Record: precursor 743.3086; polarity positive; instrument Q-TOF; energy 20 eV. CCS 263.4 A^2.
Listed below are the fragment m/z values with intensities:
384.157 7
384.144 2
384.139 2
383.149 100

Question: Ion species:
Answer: [2M+Na]+
Question: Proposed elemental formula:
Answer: C21H20N4O2
